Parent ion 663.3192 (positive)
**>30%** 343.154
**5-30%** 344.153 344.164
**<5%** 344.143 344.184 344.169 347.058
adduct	[2M+Na]+
formula	C19H20N4O
rdbe	12
instrument	Bruker timsTOF Pro 2
collision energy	stepped 20/40/60 eV
ccs	283.8
